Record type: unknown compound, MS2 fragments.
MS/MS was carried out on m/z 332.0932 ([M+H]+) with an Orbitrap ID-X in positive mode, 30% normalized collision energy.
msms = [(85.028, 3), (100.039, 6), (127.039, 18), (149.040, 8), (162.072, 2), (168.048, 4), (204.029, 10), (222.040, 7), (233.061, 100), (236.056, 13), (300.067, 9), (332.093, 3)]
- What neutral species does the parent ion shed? CH4O (methanol) to 300.067
- Best-fit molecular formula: C17H14FNO5
- Structure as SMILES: COC(=O)C1=C(N)Oc2cc(C)oc(=O)c2C1c1ccccc1F
